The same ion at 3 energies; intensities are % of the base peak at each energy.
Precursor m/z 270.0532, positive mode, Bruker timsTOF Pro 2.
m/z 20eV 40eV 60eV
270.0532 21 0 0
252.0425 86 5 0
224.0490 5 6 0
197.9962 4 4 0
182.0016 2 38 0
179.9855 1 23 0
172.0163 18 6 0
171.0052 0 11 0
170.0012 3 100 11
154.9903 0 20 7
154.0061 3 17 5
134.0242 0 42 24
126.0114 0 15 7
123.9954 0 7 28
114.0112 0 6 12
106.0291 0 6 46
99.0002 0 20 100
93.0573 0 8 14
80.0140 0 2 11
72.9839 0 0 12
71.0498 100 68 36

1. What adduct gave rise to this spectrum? [M+H]+
2. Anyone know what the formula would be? C12H12ClNO4
3. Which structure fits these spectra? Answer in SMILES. O=C(O)c1cc(NC(=O)C2CCCO2)ccc1Cl
4. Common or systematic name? 2-chloro-5-[(2S)-oxolane-2-amido]benzoic acid
